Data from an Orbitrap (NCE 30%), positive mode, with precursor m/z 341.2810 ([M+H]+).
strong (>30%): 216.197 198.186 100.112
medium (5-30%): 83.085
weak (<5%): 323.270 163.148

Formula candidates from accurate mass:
C19H36N2O3 (+3.3 ppm), C17H33FN6 (-4.0 ppm), C19H36F4 (-4.7 ppm)
What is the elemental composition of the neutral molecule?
C19H36N2O3
Any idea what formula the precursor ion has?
C19H37N2O3+
The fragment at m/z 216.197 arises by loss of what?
C7H11NO
Assign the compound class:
Lipids and lipid-like molecules > Fatty Acyls > Fatty acids and conjugates
SMILES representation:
O=C(O)CCCCCCCCCCCNC(=O)NC1CCCCC1
Name:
CUDA
